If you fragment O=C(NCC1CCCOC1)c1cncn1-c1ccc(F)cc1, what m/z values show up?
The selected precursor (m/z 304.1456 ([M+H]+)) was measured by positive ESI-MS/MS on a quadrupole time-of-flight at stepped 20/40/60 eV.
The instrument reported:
109.0453 <15>[C7H6F+] 122.0406 <7>
134.0406 <13> 136.0564 <8>
161.0517 <3>[C9H6FN2+] 163.0674 <35>[C9H8FN2+]
189.0469 <41>[C10H6FN2O+] 304.1476 <100>[C16H19FN3O2+]
CCS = 173.3
